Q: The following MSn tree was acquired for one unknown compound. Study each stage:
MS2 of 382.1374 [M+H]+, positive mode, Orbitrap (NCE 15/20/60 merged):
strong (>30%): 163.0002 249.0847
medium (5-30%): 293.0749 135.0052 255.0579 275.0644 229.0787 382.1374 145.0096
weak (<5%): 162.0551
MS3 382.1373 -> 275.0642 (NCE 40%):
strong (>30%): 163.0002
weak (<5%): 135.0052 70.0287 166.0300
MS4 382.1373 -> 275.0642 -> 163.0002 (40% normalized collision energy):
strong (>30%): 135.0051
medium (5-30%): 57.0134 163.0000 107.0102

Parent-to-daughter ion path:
C18H19F3N3O3+ -(C7H9N)-> C11H10F3N2O3+ -(C5H8N2O)-> C6H2F3O2+
FORMULA	C18H18F3N3O3
SMILES	Cc1ccc(NC(=O)N2CCN(C(=O)c3ccoc3C(F)(F)F)CC2)cc1
